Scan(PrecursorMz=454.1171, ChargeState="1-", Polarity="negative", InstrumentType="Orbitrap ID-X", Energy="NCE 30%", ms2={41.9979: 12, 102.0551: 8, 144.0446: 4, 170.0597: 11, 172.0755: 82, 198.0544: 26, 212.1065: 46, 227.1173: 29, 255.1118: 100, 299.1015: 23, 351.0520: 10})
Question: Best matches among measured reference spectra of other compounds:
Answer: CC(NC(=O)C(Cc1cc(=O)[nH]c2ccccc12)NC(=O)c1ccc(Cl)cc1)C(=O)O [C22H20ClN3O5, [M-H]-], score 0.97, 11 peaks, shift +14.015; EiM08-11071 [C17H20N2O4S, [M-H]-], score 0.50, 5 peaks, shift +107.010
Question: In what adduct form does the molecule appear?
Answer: [M-H]-
Question: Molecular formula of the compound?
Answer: C23H22ClN3O5
Question: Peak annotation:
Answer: 41.9979 CNO-
Question: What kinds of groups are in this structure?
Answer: carboxylic acid; amide; benzene ring; pyridine; aryl chloride
Question: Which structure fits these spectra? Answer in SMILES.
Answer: CCC(NC(=O)C(Cc1cc(=O)[nH]c2ccccc12)NC(=O)c1ccc(Cl)cc1)C(=O)O
